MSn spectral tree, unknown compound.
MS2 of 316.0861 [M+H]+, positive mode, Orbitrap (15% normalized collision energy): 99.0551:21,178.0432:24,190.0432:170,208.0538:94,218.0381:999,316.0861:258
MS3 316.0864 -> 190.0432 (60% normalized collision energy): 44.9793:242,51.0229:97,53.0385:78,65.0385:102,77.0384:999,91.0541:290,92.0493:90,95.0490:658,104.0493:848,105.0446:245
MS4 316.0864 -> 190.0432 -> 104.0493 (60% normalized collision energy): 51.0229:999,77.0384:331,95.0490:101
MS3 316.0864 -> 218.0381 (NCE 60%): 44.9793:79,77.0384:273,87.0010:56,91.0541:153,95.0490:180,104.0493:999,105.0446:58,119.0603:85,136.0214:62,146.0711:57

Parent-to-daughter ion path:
C14H14N5O2S+ -(C5H6N2O2)-> C9H8N3S+
C14H14N5O2S+ -(C4H6N2O)-> C10H8N3OS+
{"formula": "C14H13N5O2S", "smiles": "Cc1cc(NC(=O)CSc2ncnn2-c2ccccc2)no1"}
